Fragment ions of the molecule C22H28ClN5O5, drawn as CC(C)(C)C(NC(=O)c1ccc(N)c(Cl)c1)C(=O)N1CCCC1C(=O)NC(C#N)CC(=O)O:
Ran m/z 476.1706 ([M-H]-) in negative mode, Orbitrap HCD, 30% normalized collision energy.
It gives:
tall: 139.087 [C7H11N2O-], 265.074, 405.169 [C20H26ClN4O3-]
medium: 210.087, 221.084 [C12H14ClN2-]
